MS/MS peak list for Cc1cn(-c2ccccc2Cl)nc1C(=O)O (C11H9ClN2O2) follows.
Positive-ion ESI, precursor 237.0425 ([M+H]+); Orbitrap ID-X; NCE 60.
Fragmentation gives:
54.0338 : 10
75.0229 : 3 = C6H3+
111.0441 : 3
128.0495 : 6
129.0102 : 11
129.0573 : 5
130.0651 : 3
138.0105 : 26
139.0058 : 17
151.0184 : 5
155.0604 : 100 = C10H7N2+
156.0682 : 7 = C10H8N2+
157.0522 : 2
162.0105 : 4 = C9H5ClN+
164.0262 : 4
237.0427 : 10 = C11H10ClN2O2+
